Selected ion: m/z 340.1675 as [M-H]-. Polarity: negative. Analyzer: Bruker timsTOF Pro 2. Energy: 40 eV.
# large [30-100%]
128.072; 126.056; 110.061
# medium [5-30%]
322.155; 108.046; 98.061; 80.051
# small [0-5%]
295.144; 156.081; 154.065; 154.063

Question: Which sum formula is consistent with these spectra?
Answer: C19H23N3O3
Question: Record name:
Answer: N-[(4-carbamoyloxan-4-yl)methyl]-1-methyl-5-phenyl-1H-pyrrole-2-carboxamide
Question: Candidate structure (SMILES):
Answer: Cn1c(C(=O)NCC2(C(N)=O)CCOCC2)ccc1-c1ccccc1
